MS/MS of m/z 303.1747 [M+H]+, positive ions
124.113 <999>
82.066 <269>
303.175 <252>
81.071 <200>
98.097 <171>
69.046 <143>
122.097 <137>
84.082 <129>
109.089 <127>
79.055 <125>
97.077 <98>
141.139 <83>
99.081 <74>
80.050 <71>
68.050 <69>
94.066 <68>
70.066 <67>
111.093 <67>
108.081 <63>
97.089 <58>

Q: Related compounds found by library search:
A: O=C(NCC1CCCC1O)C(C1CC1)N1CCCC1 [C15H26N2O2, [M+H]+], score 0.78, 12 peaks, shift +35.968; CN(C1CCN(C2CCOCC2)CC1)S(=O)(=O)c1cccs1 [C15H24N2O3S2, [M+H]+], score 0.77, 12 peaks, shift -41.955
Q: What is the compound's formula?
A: C14H26N2O3S
Q: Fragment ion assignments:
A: 124.113 C8H14N+, 122.097 C8H12N+, 98.097 C6H12N+, 82.066 C5H8N+, 81.071 C6H9+
Q: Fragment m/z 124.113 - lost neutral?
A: C6H13NO3S
Q: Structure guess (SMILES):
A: CC1CN(C2CC2)CC1NS(=O)(=O)CC1CCOCC1
Q: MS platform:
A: Bruker timsTOF Pro 2
Q: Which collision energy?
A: 40 eV
Q: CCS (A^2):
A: 174.1
